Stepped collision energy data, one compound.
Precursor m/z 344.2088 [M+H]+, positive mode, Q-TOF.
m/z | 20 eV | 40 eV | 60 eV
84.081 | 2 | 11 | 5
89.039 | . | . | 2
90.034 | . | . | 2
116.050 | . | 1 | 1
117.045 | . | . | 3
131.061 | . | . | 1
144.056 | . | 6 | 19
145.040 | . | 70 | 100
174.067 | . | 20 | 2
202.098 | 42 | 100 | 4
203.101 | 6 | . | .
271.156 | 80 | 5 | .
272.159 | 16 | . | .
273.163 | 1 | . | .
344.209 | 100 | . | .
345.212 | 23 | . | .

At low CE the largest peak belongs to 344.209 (C18H26N5O2+); by high CE, 145.040 (C8H5N2O+) is largest.
1. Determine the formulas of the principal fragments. 271.156 C15H19N4O+, 202.098 C11H12N3O+, 174.067 C9H8N3O+, 145.040 C8H5N2O+, 144.056 C8H6N3+, 84.081 C5H10N+
2. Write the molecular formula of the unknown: C18H25N5O2
3. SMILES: CN(C)C(=O)C1CCCN1CCCNC(=O)c1n[nH]c2ccccc12
